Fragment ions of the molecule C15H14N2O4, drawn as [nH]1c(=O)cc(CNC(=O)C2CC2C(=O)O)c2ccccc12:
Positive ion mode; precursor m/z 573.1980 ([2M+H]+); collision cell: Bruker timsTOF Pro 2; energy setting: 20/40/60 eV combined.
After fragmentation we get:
130.0646/83; 158.0606/60; 173.0710/46; 269.0930/279; 287.1034/999
CCS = 274.3
